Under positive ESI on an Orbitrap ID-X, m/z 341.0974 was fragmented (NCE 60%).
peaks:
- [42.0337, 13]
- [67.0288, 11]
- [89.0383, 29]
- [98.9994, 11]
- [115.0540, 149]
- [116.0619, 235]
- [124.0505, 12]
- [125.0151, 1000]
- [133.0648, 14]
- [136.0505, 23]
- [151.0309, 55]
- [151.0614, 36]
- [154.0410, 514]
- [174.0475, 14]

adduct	[M+H]+
candidate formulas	C15H15ClF2N4O (-0.4 ppm), C9H17ClN6O6 (+0.9 ppm), C18H13F5O (+4.3 ppm), C11H17FN2O9 (-5.0 ppm); 48 CHNOPSFCl formulas within 5 ppm
formula	C15H15ClF2N4O
precursor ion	C15H16ClF2N4O+
diagnostic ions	125.0151 = chlorobenzyl
name	3-(4-chlorophenyl)-N-[5-(difluoromethyl)-1-methyl-1H-pyrazol-4-yl]azetidine-1-carboxamide
smiles	c1(C(F)F)c(NC(=O)N2CC(c3ccc(Cl)cc3)C2)cnn1C
